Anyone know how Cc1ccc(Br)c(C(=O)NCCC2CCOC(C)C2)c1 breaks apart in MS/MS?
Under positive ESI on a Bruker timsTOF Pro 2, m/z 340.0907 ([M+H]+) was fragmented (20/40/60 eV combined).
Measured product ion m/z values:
196.961[100]
168.965[25]
340.091[11]
213.987[9]
90.047[8]
89.039[4]
225.987[4]
109.102[3]
322.081[3]
CCS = 172.8
